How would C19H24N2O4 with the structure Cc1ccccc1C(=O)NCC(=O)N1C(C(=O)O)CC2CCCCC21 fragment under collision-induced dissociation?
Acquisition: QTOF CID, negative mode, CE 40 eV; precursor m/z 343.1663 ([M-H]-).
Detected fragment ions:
STRONG: 168.103 [C9H14NO2-] 174.056 [C10H8NO2-]. MEDIUM: 91.055 [C7H7-] 128.051 [C9H6N-] 130.067 [C9H8N-] 146.062 [C9H8NO-] 207.114 [C11H15N2O2-] 299.177 [C18H23N2O2-]. WEAK: 134.061 [C8H8NO-] 148.076 [C9H10NO-] 325.154 [C19H21N2O3-].
